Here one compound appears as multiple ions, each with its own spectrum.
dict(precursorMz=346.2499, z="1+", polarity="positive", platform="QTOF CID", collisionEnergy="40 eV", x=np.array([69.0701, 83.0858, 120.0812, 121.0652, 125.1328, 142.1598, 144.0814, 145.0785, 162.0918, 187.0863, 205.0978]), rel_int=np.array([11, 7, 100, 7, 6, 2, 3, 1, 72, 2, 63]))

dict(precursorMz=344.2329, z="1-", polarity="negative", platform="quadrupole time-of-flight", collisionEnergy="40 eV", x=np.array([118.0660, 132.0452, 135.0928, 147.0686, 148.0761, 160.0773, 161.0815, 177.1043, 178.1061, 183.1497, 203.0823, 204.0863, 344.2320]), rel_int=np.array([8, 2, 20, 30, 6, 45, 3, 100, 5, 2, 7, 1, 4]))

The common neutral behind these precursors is 345.2426 from 346.2499 as [M+H]+, 345.2402 from 344.2329 as [M-H]-.
Q: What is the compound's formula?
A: C20H31N3O2
Q: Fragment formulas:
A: from the [M-H]- precursor, 177.1043 C10H13N2O-, 160.0773 C10H10NO-, 147.0686 C9H9NO-, 135.0928 C8H11N2-, 118.0660 C8H8N-
Q: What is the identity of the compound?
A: N-[4-(2-{[(2,4,4-trimethylcyclohexyl)carbamoyl]amino}ethyl)phenyl]acetamide
Q: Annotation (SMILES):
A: CC(=O)Nc1ccc(CCNC(=O)NC2CCC(C)(C)CC2C)cc1
